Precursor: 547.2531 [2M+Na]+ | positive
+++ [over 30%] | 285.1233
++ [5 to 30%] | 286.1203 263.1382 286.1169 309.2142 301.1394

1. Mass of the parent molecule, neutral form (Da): 262.1317
2. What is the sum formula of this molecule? C14H18N2O3
3. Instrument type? Bruker timsTOF Pro 2
4. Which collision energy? 20 eV
5. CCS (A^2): 245.0
